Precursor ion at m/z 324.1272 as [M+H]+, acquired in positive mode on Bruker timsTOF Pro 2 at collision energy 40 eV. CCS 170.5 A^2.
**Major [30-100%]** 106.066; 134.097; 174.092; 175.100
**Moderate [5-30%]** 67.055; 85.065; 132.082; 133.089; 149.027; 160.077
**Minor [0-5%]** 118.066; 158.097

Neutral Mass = 323.1191
Formula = C16H21NO4S
Fragments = 175.100 C11H13NO+; 134.097 C9H12N+; 106.066 C7H8N+
Groups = amide, sulfone, benzene ring
Name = 2-[(oxolan-2-yl)methanesulfonyl]-1-(1,2,3,4-tetrahydroquinolin-1-yl)ethan-1-one
Smiles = O=C(CS(=O)(=O)CC1CCCO1)N1CCCc2ccccc21
